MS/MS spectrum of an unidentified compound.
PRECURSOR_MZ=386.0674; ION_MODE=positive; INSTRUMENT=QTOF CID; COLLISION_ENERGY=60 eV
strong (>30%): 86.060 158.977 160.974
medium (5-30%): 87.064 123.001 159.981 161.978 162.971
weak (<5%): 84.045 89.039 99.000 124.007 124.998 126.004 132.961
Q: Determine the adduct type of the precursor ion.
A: [M+H]+
Q: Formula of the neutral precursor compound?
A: C16H17Cl2N3O4
Q: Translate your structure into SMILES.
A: COCc1nc(C2COCCN2C(=O)Cc2c(Cl)cccc2Cl)no1
Q: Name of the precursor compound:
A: 2-(2,6-dichlorophenyl)-1-{3-[5-(methoxymethyl)-1,2,4-oxadiazol-3-yl]morpholin-4-yl}ethan-1-one
